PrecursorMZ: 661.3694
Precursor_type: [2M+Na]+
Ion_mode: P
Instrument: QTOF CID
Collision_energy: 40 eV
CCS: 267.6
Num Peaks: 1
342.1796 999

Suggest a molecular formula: C17H25N3O3
Main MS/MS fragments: 342.1796 C17H25N3NaO3+
